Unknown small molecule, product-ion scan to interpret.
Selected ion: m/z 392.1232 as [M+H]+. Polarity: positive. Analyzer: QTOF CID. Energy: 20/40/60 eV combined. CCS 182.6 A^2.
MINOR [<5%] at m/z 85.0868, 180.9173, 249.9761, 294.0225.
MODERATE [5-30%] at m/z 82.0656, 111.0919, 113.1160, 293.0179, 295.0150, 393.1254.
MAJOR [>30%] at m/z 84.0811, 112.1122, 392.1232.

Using [M+H]+, the arithmetic 392.1232 - 1.0073 gives 391.1159 Da for M.
Taking C16H26ClN3O2S2 from the 143 candidates at 10 ppm (+1.1 ppm error, RDBE 5).
Fragment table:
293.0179 C10H14ClN2O2S2+, loss of C6H13N
112.1122 C7H14N+, loss of C9H13ClN2O2S2
111.0919 C6H11N2+, loss of C10H16ClNO2S2
84.0811 C5H10N+, loss of C11H17ClN2O2S2
82.0656 C5H8N+, loss of C11H19ClN2O2S2
Which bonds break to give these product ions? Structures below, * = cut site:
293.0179 *CN1CCCN(S(=O)(=O)c2ccc(Cl)s2)CC1
112.1122 *CCC1CCCN1C
111.0919 *CN1CCCN(*)CC1
84.0811 *C1CCCN1C
Output: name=1-[(5-chlorothiophen-2-yl)sulfonyl]-4-[2-(1-methylpyrrolidin-2-yl)ethyl]-1,4-diazepane; formula=C16H26ClN3O2S2; smiles=CN1CCCC1CCN1CCCN(S(=O)(=O)c2ccc(Cl)s2)CC1
